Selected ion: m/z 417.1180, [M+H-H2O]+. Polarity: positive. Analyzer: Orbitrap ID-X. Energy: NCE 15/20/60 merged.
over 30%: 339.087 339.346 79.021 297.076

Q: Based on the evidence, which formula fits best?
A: C21H22O10
Q: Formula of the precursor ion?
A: C21H21O9+
Q: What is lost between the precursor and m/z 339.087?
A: C2H6O3
Q: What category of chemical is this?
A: Flavonoids / Flavonoid glycosides
Q: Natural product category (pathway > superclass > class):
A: Shikimates and Phenylpropanoids / Flavonoids / Dihydroflavonols
Q: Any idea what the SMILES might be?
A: CC1OC(OC2C(=O)c3c(O)cc(O)cc3OC2c2ccc(O)cc2)C(O)C(O)C1O
Q: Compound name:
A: Isoengeletin
Q: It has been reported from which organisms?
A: Vitis vinifera, Smilax glabra and 3 more
